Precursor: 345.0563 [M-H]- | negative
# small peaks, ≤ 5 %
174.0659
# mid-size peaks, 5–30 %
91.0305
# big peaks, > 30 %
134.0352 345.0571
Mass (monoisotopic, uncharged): 346.0633. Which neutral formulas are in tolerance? C16H12ClFN4O2 (+0.9 ppm), C13H12F6O4 (-1.2 ppm), C16H11F5O3 (+2.1 ppm), C8H15F5N2O5S (+4.0 ppm), C12H7F5N6O (+9.9 ppm); 118 CHNOPSFCl formulas within 10 ppm. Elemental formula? C16H12ClFN4O2. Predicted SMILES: c1(C(=O)NC2CC(=O)N(c3ccc(Cl)c(F)c3)C2)cc(C#N)c[nH]1. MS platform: Bruker timsTOF Pro 2. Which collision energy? 20 eV. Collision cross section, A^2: 184.1.
